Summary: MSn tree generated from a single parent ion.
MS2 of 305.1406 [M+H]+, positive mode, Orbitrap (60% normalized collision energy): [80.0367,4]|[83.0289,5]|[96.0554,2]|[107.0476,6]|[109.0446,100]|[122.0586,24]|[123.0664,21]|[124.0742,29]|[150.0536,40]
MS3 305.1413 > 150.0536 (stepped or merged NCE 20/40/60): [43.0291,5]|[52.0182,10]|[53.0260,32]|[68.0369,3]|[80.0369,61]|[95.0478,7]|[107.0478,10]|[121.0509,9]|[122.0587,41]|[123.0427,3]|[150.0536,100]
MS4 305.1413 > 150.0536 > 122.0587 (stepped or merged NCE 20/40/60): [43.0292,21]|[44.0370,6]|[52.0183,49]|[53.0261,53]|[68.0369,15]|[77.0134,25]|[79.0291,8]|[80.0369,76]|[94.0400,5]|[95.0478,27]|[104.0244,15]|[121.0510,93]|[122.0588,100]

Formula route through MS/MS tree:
C15H18FN4O2+ -(C9H12FO)-> C6H6N4O+ -(CO)-> C5H6N4+
{"formula": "C15H17FN4O2", "class": "Benzene and substituted derivatives / Benzylamines", "smiles": "CCOC(=O)Nc1ccc(NCc2ccc(F)cc2)nc1N", "name": "Flupirtine"}
